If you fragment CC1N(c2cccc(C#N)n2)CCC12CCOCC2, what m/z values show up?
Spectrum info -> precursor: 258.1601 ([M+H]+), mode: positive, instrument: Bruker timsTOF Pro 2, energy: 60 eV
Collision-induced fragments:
75.011[0.033] C5HN+, 76.019[0.225] C5H2N+, 77.039[0.028] C6H5+, 78.035[0.093] C5H4N+, 103.030[1.000] C6H3N2+, 105.045[0.202] C6H5N2+, 121.040[0.033], 132.056[0.379] C7H6N3+
CCS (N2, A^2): 164.4
